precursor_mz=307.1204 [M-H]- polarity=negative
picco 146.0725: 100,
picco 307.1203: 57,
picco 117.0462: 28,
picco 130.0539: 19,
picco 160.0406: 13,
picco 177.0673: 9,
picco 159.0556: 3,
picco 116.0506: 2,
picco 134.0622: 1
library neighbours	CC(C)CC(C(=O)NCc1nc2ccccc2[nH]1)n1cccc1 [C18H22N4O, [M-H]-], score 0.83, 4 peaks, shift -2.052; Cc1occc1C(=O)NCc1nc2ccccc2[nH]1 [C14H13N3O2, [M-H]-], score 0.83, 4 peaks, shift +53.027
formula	C17H16N4O2
groups	amide, benzene ring, imidazole
smiles	c1ccc2nc(CNC(=O)CNC(=O)c3ccccc3)[nH]c2c1
instrument	Bruker timsTOF Pro 2
collision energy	stepped 20/40/60 eV
ccs	172.0
